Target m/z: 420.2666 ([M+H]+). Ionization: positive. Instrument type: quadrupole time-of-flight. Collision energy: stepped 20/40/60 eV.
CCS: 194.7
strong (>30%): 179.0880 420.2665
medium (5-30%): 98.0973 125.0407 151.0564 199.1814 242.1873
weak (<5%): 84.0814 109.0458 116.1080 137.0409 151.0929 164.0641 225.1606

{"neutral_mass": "419.2584", "formula": "C23H34FN3O3", "smiles": "CC1(C)CC(NC(=O)N2CCC(OCCN3CCCC3)CC2)c2ccc(F)cc2O1"}
